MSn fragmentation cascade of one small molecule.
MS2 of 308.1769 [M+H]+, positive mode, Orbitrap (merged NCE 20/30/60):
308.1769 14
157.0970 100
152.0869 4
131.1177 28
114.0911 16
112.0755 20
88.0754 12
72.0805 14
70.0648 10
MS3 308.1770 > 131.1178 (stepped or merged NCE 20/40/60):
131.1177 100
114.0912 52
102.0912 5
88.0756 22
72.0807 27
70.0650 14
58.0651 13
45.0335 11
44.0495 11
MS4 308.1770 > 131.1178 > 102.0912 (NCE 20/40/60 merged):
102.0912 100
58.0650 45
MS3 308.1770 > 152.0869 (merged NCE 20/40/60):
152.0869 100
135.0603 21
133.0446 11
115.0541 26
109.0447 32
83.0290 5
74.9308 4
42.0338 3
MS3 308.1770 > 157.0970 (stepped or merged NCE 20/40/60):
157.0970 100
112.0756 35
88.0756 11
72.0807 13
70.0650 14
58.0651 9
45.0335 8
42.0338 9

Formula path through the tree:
C16H23FN3O2+ -(C10H8FNO)-> C6H15N2O+ -(CH3N)-> C5H12NO+
C16H23FN3O2+ -(C7H12N2O2)-> C9H11FN+
C16H23FN3O2+ -(C9H10FN)-> C7H13N2O2+
formula: C16H22FN3O2
smiles: CN1CCOC(CNC(=O)NC2CC2c2cccc(F)c2)C1
